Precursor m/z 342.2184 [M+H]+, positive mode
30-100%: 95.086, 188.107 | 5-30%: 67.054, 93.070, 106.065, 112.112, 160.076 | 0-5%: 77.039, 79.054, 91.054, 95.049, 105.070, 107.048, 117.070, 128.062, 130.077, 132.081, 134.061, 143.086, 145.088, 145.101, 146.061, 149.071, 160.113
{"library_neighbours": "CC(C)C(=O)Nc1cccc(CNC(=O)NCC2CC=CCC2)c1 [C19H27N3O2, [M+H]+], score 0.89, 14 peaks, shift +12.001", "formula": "C20H27N3O2", "fragments": "188.107 C12H14NO+; 160.076 C10H10NO+; 112.112 C7H14N+; 106.065 C7H8N+; 95.086 C7H11+; 93.070 C7H9+; 67.054 C5H7+", "smiles": "O=C(NCc1cccc(NC(=O)C2CCC2)c1)NCC1CC=CCC1", "instrument": "Bruker timsTOF Pro 2", "collision_energy": "40 eV", "ccs": "184.9"}
